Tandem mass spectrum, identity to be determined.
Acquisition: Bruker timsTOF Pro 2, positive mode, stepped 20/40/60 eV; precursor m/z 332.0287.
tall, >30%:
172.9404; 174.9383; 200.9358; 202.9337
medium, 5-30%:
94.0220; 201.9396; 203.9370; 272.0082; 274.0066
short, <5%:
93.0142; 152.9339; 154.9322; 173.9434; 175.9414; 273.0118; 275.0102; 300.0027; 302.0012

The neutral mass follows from [M+H]+ as 332.0287 - 1.0073 = 331.0214 Da.
The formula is C13H15BrFNO3 (-1.5 ppm, RDBE 6).
Going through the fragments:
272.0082 C11H12BrFNO+, loss of C2H4O2
200.9358 C7H3BrFO+, loss of C6H13NO2
172.9404 C6H3BrF+, loss of C7H13NO3
94.0220 C6H3F+, loss of C7H13BrNO3
Assigned: methyl 2-[(2-bromo-5-fluorophenyl)formamido]pentanoate / C13H15BrFNO3 / CCCC(NC(=O)c1cc(F)ccc1Br)C(=O)OC
